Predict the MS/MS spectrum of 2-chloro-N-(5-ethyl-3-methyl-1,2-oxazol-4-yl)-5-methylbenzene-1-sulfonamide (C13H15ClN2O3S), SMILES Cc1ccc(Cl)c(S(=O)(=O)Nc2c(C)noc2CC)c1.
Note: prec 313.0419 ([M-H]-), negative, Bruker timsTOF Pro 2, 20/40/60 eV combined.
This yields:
188.9782  100 / 125.0158  9
98.9305  6 / 313.0414  3
